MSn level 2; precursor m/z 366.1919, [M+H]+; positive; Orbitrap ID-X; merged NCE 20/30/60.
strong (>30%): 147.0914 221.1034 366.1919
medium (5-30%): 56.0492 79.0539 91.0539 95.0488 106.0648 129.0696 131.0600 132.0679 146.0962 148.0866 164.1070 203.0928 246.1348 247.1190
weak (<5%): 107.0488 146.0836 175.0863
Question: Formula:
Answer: C20H23N5O2
Question: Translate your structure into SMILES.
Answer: Cc1nn(C)c(C)c1-c1cc(C(=O)N2CCOC(c3ccccc3)C2)[nH]n1
